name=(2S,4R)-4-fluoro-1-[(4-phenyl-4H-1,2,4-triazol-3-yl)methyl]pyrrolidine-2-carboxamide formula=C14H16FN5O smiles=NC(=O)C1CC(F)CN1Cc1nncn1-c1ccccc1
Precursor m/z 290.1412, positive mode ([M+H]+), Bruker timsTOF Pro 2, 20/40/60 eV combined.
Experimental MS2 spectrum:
high (over 30%)	88.056	145.078	225.114	245.120
mid (5 to 30%)	68.050	77.039	80.050	131.061	146.074	158.072	290.142
low (up to 5%)	117.083
CCS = 164.3
